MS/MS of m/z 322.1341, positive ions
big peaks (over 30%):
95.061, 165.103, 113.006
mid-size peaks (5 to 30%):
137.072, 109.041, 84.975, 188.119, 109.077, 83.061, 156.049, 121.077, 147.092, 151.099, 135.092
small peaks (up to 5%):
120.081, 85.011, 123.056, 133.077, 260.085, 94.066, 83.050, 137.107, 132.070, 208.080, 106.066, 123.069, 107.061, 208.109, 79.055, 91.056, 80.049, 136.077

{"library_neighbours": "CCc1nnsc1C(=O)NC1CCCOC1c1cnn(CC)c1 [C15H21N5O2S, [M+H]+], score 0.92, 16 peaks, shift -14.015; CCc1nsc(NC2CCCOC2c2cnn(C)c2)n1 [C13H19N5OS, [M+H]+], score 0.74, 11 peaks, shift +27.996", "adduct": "[M+H]+", "candidate_formulas": "C9H22F2N3O5P (+1.0 ppm), C8H18F3N5O5 (+2.6 ppm), C14H19N5O2S (+2.7 ppm), C13H21ClFN3O3 (+4.0 ppm), C11H20F5N3S (-9.3 ppm); 46 CHNOPSFCl formulas within 10 ppm", "formula": "C14H19N5O2S", "fragments": "165.103 C9H13N2O+; 147.092 C9H11N2+; 137.072 C7H9N2O+; 121.077 C7H9N2+; 109.077 C6H9N2+; 109.041 C5H5N2O+; 95.061 C5H7N2+; 83.061 C4H7N2+", "smiles": "CCc1nnsc1C(=O)NC1CCCOC1c1cnn(C)c1", "instrument": "Bruker timsTOF Pro 2", "collision_energy": "40 eV", "ccs": "178.3"}
